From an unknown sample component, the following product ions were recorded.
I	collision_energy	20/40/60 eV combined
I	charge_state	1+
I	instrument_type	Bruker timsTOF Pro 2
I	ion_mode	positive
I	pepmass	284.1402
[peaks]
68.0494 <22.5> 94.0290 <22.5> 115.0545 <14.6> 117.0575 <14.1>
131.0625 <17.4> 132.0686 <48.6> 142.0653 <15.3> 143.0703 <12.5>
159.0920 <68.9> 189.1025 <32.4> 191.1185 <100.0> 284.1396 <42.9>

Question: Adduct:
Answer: [M+H]+
Question: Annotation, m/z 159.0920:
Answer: C10H11N2+
Question: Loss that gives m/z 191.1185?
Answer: C5H3NO
Question: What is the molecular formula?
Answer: C16H17N3O2
Question: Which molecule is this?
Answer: N-[1-(2-methoxyethyl)-1H-indol-5-yl]-1H-pyrrole-2-carboxamide
Question: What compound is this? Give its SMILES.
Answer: COCCn1ccc2cc(NC(=O)c3ccc[nH]3)ccc21
